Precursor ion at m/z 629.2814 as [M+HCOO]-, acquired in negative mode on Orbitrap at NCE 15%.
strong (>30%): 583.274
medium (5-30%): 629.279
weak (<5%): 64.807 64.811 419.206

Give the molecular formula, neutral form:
C29H44O12
Name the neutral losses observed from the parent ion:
CH2O2 (formic acid from the adduct) to 583.274
Class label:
Steroids and steroid derivatives / Steroid lactones
How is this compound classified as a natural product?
Terpenoids; Steroids; Cardenolides
Name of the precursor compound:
ouabain
Structural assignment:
CC1OC(OC2CC(O)C3(CO)C4C(O)CC5(C)C(C6=CC(=O)OC6)CCC5(O)C4CCC3(O)C2)C(O)C(O)C1O
